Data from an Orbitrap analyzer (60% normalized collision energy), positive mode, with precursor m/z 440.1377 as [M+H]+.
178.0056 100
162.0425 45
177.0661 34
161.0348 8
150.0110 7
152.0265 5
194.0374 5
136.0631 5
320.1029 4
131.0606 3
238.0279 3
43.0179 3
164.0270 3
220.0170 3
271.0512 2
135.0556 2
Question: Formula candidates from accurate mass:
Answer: C23H22ClN3O4 (+1.2 ppm), C22H27Cl2NO4 (-2.9 ppm), C17H24ClF2N3O6 (-4.0 ppm), C10H27Cl2N9O4S (+4.7 ppm); 115 CHNOPSFCl formulas within 5 ppm
Question: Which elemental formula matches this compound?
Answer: C23H22ClN3O4
Question: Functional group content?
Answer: amide; lactam; benzene ring; aryl chloride
Question: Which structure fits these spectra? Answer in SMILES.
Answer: CN1C(=O)C(C)(C)COc2cc(NC(=O)c3c(-c4ccccc4Cl)noc3C)ccc21
